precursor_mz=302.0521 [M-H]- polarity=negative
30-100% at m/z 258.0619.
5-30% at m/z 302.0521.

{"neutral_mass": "303.0599", "candidate_formulas": "C7H9F4N5O4 (+1.0 ppm), C12H17NO4S2 (-1.7 ppm), C9H15F2NO6S (+1.9 ppm), C12H15ClFN3OS (-4.8 ppm); 25 CHNOPSFCl formulas within 5 ppm", "formula": "C12H17NO4S2", "precursor_ion": "C12H16NO4S2-", "groups": "carboxylic acid; sulfonamide; thiophene", "smiles": "C1(C)CCCN(S(=O)(=O)c2csc(C(=O)O)c2)CC1", "instrument": "Orbitrap ID-X", "collision_energy": "NCE 15%"}
